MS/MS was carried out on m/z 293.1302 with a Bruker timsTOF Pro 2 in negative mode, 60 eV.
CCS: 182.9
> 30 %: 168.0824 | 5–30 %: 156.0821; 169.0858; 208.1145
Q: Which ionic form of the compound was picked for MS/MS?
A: [M-H]-
Q: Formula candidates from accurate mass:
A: C9H20FN6O2P (+1.8 ppm), C18H18N2O2 (+2.2 ppm), C8H16F2N8O2 (+3.6 ppm), C13H19ClN6 (+5.1 ppm), C11H15FN8O (+7.4 ppm); 24 CHNOPSFCl formulas within 10 ppm
Q: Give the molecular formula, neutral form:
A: C18H18N2O2
Q: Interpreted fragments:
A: 168.0824 C12H10N-, 156.0821 C11H10N-
Q: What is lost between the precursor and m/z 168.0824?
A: C6H7NO2
Q: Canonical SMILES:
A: Cc1cccc(-c2cncc(C(=O)NC3C4COCC43)c2)c1
